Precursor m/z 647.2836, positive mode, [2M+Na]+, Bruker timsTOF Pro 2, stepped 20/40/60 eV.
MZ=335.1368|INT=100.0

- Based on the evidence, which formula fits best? C18H20N2O3
- Major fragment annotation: 335.1368 C18H20N2NaO3+
